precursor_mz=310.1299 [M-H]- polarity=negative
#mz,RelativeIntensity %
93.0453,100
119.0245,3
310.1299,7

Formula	C16H17N5O2
Fragments	119.0245 C6H3N2O-, 93.0453 C5H5N2-
Groups	amide; furan; pyrazole; pyrimidine
Smiles	N(C(=O)Cc1cncnc1)c1cc(-c2ccco2)nn1C(C)C
Instrument	Orbitrap ID-X
Collision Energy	30% (normalized)
